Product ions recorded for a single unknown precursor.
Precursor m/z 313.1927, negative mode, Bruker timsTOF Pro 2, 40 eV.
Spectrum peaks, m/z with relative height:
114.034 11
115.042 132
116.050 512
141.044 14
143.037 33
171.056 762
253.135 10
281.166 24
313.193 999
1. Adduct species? [M-H]-
2. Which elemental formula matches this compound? C19H26N2O2
3. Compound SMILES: COCCC1(CNC(=O)c2ccc3cc[nH]c3c2)CCCCC1
